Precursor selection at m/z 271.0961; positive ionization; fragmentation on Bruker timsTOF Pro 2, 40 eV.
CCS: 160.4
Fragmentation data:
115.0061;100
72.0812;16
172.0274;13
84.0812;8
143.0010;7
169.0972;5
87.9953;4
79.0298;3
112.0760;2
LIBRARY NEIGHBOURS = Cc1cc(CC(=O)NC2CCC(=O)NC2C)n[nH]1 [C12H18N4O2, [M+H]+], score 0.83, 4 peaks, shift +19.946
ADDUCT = [M+H]+
NEUTRAL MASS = 270.0884
FORMULA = C11H15ClN4O2
FRAGMENTS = 172.0274 C6H7ClN3O+, 115.0061 C4H4ClN2+, 72.0812 C4H10N+
SMILES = O=C(Cn1cc(Cl)cn1)NCC(=O)N1CCCC1
